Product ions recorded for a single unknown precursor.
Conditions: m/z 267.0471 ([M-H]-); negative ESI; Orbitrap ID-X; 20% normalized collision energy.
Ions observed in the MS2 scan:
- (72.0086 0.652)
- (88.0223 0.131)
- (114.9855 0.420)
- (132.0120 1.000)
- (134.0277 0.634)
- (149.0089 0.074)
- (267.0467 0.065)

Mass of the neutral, [M-H]- basis: 267.0471 + 1.0073 = 268.0544 Da
20 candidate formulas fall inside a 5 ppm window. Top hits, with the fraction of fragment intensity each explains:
C9H9FN6OS +0.4 ppm, 61%
C8H16N2O4S2 -2.9 ppm, 97%
C6H10F2N6O2S -3.8 ppm, 97%
C6H7F3N6O3 +4.5 ppm, 81%
Parsimony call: C8H16N2O4S2 (-2.9 ppm, RDBE 2) beats C6H10F2N6O2S, which covers the fragments equally but needs more heteroatom kinds.
Working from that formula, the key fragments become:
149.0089 C5H9OS2-, loss of C3H6N2O3
134.0277 C4H8NO2S-, loss of C4H7NO2S
132.0120 C4H6NO2S-, loss of C4H9NO2S
114.9855 C4H3O2S-, loss of C4H12N2O2S
88.0223 C3H6NS-, loss of C5H9NO4S
72.0086 C2H2NO2-, loss of C6H13NO2S2
Classification: Organic acids and derivatives > Carboxylic acids and derivatives > Amino acids, peptides, and analogues
The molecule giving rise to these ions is NC(CCSSCCC(N)C(=O)O)C(=O)O (C8H16N2O4S2).
